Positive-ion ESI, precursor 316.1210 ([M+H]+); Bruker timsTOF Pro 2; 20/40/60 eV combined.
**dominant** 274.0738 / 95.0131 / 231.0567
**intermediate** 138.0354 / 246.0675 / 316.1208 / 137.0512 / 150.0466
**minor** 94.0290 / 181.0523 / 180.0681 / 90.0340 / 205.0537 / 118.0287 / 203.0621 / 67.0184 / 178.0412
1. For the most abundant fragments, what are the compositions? 274.0738 C12H9FN5O2+, 138.0354 C7H5FNO+, 95.0131 C5H3O2+
2. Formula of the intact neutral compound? C15H14FN5O2
3. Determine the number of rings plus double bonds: 11
4. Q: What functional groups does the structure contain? amide, benzene ring, furan, aryl fluoride
5. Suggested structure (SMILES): CC(C)n1nnnc1-c1ccc(NC(=O)c2ccoc2)cc1F
